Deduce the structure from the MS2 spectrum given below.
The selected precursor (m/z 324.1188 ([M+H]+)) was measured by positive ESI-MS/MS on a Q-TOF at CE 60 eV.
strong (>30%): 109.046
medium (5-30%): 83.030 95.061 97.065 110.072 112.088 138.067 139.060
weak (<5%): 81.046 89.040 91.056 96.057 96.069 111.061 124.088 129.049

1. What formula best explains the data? C15H18FN3O2S
2. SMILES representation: COc1ccc(F)cc1CSCC(=O)Nc1cc(C)nn1C
